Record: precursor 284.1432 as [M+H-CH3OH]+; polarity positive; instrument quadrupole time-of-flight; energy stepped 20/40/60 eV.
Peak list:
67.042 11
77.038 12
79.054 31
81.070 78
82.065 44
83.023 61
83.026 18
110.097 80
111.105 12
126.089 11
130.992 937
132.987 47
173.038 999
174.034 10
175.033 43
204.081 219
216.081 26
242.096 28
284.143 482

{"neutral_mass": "315.1617", "formula": "C14H25N3O3S", "rdbe": "4", "smiles": "COC1CCC(N(C)S(=O)(=O)c2cnn(C(C)C)c2)CC1", "name": "N-(4-methoxycyclohexyl)-N-methyl-1-(propan-2-yl)-1H-pyrazole-4-sulfonamide"}
